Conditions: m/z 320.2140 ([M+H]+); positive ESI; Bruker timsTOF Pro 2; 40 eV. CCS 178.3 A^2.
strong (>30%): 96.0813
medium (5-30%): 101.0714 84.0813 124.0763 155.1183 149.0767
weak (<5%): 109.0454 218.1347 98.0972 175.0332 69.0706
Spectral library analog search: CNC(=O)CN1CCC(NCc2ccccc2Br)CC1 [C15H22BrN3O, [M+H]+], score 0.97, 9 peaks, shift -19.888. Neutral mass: 319.2060. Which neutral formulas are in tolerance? C18H26FN3O (+2.3 ppm), C17H31ClFNO (-3.4 ppm), C10H25N9O3 (-4.1 ppm), C13H29N5O2S (+7.9 ppm); 13 CHNOPSFCl formulas within 10 ppm. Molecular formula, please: C18H26FN3O. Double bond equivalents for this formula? 7. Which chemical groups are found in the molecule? amide; secondary amine; tertiary amine; benzene ring; piperidine; aryl fluoride. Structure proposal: CNC(=O)CN1CCC(NC2CC(c3ccccc3F)C2)CC1.
